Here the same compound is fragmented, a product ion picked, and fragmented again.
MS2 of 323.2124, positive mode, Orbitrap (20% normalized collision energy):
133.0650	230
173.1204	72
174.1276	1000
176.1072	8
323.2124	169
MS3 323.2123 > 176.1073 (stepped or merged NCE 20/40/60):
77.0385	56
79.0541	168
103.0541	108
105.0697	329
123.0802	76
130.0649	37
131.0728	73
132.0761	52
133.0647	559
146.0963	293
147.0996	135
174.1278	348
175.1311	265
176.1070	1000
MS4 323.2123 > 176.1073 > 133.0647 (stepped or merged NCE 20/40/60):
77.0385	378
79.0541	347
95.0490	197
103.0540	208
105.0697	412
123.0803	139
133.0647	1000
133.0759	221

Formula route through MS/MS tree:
C21H27N2O+ -(C10H13N)-> C11H14NO+ -(C2H5N)-> C9H9O+
{"adduct": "[M+H]+", "formula": "C21H26N2O", "smiles": "Cc1ccc(C(=O)NCCc2ccc3c(c2)CCCN3C)cc1C"}
